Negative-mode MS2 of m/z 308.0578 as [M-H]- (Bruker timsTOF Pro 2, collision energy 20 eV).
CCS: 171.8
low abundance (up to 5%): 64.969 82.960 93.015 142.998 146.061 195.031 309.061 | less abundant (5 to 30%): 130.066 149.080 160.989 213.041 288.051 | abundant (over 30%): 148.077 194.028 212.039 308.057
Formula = C12H14F3NO3S
Smiles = O=S(=O)(CCC(F)(F)F)NC1c2ccccc2CC1O
